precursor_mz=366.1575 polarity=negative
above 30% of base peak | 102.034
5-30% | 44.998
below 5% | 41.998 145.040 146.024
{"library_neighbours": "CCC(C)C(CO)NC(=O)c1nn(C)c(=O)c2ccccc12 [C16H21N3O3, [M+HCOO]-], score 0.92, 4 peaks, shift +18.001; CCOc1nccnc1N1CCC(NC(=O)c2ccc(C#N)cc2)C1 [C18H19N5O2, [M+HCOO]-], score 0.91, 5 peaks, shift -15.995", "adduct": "[M+HCOO]-", "formula": "C18H19N5O", "fragments": "102.034 C7H4N-", "smiles": "N#Cc1ccc(C(=O)NCC2CCN(c3ncccn3)CC2)cc1", "instrument": "Orbitrap ID-X", "collision_energy": "NCE 60%"}
